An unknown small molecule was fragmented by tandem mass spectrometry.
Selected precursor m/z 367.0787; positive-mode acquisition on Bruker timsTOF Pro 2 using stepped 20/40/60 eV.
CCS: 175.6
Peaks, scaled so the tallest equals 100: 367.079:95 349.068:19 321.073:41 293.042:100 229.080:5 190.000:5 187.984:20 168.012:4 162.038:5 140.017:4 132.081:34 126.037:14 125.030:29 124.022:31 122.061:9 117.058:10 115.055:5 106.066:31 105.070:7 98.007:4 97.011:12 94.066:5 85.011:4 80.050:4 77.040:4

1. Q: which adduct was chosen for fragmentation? [M+H]+
2. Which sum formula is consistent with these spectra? C16H18N2O4S2
3. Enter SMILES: CC(Cc1ccc(NS(=O)(=O)c2cnc(C3CC3)s2)cc1)C(=O)O
4. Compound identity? 3-[4-(2-cyclopropyl-1,3-thiazole-5-sulfonamido)phenyl]-2-methylpropanoic acid
